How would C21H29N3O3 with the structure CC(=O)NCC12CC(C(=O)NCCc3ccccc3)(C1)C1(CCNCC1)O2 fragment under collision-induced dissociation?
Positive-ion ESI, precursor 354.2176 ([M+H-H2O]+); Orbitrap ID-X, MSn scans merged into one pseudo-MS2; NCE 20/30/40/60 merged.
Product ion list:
186.091|999 C12H12NO+; 130.065|946 C9H8N+; 217.134|648 C13H17N2O+; 158.096|248 C11H12N+; 81.070|200; 138.091|147 C8H12NO+; 174.091|137 C11H12NO+; 105.033|136 C7H5O+
